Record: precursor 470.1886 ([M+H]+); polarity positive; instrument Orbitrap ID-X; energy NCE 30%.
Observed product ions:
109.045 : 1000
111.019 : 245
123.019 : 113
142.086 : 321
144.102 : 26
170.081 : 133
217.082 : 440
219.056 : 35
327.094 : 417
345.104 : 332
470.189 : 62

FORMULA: C25H25F2N3O4
SMILES: COC(=O)C1CCN(C(=O)c2cn(Cc3cccc(F)c3)nc2OCc2cccc(F)c2)CC1
